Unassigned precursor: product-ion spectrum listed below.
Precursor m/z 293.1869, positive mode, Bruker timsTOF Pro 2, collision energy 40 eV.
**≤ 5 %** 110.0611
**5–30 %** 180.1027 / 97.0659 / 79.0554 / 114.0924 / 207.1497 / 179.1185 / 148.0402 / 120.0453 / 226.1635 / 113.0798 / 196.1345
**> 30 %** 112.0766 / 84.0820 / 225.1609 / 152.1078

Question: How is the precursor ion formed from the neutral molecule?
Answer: [M+H]+
Question: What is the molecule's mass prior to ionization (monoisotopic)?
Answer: 292.1787
Question: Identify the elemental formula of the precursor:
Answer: C16H25N2O3+
Question: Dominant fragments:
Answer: 225.1609 C12H21N2O2+, 180.1027 C10H14NO2+, 152.1078 C9H14NO+, 114.0924 C6H12NO+, 112.0766 C6H10NO+, 97.0659 C6H9O+, 84.0820 C5H10N+, 79.0554 C6H7+
Question: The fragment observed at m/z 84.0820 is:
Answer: C5H10N+
Question: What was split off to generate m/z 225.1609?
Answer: C4H4O
Question: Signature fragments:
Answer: 84.0820 = tetrahydropyridinium (piperidine type)
Question: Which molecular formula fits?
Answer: C16H24N2O3
Question: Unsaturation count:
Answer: 6
Question: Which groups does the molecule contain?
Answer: amide; piperidine
Question: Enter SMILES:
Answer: O=C(NC1CC2CCC1O2)C1CCCN(C(=O)C2CC2)C1
Question: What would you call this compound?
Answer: 1-cyclopropanecarbonyl-N-{7-oxabicyclo[2.2.1]heptan-2-yl}piperidine-3-carboxamide
